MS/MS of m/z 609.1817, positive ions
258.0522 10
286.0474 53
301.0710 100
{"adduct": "[M+H]+", "neutral_mass": "608.1741", "formula": "C28H32O15", "np_class": "Shikimates and Phenylpropanoids / Flavonoids / Flavones", "smiles": "COc1cc(-c2cc(=O)c3c(O)cc(OC4OC(CO)C(O)C(O)C4OC4OC(C)C(O)C(O)C4O)cc3o2)ccc1O", "name": "7-O-[alpha-L-rhamnosyl-(1->2)-beta-D-glucosyl]chrysoeriol", "main_genus": "Morinda", "instrument": "Orbitrap ID-X", "collision_energy": "merged NCE 20/30/60"}
